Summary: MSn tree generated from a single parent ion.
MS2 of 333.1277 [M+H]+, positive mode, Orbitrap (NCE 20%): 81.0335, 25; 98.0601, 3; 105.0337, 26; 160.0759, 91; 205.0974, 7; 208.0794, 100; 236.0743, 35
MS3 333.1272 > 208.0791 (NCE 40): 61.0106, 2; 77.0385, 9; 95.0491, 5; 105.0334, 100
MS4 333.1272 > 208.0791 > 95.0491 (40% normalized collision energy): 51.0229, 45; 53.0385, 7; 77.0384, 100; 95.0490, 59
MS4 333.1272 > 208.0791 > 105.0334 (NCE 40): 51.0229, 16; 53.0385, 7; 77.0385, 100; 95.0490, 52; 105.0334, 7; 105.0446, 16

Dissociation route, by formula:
C17H21N2O3S+ -(C6H7NO2)-> C11H14NOS+ -(C4H9NS)-> C7H5O+
Write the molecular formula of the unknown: C17H20N2O3S
Structure, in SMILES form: CSCCC(NC(=O)c1ccccc1)C(=O)NCc1ccco1
